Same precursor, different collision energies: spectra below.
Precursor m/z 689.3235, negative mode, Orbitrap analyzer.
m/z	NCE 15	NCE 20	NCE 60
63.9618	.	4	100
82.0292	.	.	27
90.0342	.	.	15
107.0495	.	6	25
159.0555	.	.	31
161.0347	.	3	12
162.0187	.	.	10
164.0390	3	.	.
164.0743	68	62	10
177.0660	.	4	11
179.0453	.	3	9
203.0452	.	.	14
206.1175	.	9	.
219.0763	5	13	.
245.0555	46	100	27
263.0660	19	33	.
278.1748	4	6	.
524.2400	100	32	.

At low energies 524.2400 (C28H34N3O7-) dominates the spectrum; 63.9618 (O2S-) does so at high energies.
Question: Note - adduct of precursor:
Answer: [M-H]-
Question: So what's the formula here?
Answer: C34H50N4O9S
Question: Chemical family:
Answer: Phenylpropanoids and polyketides / Macrolide lactams
Question: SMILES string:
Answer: CCN(CC)CCS(=O)(=O)C1CCN2C(=O)c3coc(n3)CC(=O)CC(O)C=C(C)C=CCNC(=O)C=CC(C)C(C(C)C)OC(=O)C12
Question: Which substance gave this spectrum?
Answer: Dalfopristin
